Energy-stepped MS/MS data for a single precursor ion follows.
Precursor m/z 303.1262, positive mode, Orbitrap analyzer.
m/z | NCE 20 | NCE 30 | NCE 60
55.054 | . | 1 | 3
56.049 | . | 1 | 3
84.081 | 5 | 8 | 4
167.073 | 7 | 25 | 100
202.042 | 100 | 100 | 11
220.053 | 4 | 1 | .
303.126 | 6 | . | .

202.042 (C12H9ClN+) dominates at low energy and 167.073 (C12H9N+) at high energy.
Which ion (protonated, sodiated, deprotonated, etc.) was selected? [M+H]+. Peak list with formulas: 202.042 C12H9ClN+, 167.073 C12H9N+. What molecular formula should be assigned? C17H19ClN2O. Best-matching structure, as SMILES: Clc1ccc(C(OC2CCNCC2)c2ccccn2)cc1.
